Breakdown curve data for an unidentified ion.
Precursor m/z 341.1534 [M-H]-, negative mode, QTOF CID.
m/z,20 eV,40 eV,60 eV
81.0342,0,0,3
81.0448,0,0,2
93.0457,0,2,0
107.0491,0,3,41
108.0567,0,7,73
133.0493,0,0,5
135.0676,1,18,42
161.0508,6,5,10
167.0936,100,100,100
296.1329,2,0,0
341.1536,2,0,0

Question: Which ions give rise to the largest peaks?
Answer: 167.0936 C7H11N4O-; 135.0676 C6H7N4-; 108.0567 C5H6N3-
Question: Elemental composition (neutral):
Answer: C17H19FN6O
Question: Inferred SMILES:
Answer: c1(CN2CC(OC)C(c3c[nH]nn3)C2)c[nH]nc1-c1ccc(F)cc1
